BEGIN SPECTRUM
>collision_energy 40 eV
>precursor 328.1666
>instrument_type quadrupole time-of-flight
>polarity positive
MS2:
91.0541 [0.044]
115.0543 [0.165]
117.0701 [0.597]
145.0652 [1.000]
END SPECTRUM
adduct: [M+H]+
formula: C18H21N3O3
smiles: Cc1noc(C2C(C)OCCN2C(=O)c2cccc3c2CCC3)n1
